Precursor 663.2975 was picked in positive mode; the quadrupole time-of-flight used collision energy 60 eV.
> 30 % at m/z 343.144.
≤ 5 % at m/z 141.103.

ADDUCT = [2M+Na]+
FORMULA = C17H21FN2O3
SMILES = CC(=O)N1CCOC2CCN(C(=O)c3ccc(F)c(C)c3)CC21
